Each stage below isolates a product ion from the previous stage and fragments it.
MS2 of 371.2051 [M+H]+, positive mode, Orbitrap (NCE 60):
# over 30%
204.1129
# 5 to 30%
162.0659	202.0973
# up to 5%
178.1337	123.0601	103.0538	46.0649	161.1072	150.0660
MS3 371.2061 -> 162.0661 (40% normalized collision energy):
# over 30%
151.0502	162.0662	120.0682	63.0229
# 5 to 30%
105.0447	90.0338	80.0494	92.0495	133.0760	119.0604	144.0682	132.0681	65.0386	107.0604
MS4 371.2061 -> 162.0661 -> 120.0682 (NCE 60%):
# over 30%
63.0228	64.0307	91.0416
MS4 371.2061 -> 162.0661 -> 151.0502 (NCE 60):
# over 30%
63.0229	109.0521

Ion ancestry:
C18H26F3N4O+ -(C10H18F3N)-> C8H8N3O+ -(CNO)-> C7H8N2+
formula	C18H25F3N4O
smiles	C1CCN(c2cc(CNC(=O)NC3CCC(C(F)(F)F)CC3)ccn2)C1
name	1-{[2-(pyrrolidin-1-yl)pyridin-4-yl]methyl}-3-[4-(trifluoromethyl)cyclohexyl]urea
